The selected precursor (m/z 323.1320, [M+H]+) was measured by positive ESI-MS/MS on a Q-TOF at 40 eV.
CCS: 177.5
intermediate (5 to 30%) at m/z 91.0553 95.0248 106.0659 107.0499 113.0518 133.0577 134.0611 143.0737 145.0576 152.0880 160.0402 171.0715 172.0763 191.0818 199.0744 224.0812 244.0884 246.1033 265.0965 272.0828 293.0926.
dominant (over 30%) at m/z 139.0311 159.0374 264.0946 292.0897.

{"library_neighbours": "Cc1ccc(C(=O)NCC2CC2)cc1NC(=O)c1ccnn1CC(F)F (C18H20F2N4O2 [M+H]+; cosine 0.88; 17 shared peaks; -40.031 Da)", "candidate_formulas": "C17H20ClFN2O (-0.3 ppm), C15H16F2N4O2 (+1.8 ppm), C12H22F4O3S (+6.7 ppm); 50 CHNOPSFCl formulas within 10 ppm", "formula": "C15H16F2N4O2", "fragments": "292.0897 C14H12F2N3O2+, 264.0946 C13H12F2N3O+, 244.0884 C13H11FN3O+, 159.0374 C6H5F2N2O+, 133.0577 C5H7F2N2+", "smiles": "CNC(=O)c1ccc(C)c(NC(=O)c2ccnn2CC(F)F)c1"}
